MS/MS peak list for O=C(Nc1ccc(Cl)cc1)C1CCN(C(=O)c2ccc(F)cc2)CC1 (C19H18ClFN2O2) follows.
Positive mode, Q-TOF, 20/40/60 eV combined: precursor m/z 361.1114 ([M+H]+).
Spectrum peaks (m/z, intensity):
> 30 %: [95.030 [C6H4F+]	123.025 [C7H4FO+]]
5–30 %: [206.098 [C12H13FNO+]	234.093 [C13H13FNO2+]	361.112 [C19H19ClFN2O2+]]
≤ 5 %: [75.023 [C6H3+]	178.043]
Collision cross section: 188.8
